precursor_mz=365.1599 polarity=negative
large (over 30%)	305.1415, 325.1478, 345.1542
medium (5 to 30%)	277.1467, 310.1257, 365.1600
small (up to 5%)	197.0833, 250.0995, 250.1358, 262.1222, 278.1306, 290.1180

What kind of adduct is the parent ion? [M-H]-
Formula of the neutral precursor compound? C18H21F3N4O
Formula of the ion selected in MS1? C18H20F3N4O-
Label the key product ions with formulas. 345.1542 C18H19F2N4O-, 325.1478 C18H18FN4O-, 305.1415 C18H17N4O-
Annotated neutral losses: FH (hydrogen fluoride) to 345.1542
Inferred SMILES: Cn1cc(Nc2cccc(NC(=O)C3CCCCC3C(F)(F)F)c2)cn1
What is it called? rac-(1R,2R)-N-{3-[(1-methyl-1H-pyrazol-4-yl)amino]phenyl}-2-(trifluoromethyl)cyclohexane-1-carboxamide
Instrument: Bruker timsTOF Pro 2
Collision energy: 20/40/60 eV combined
CCS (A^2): 187.5
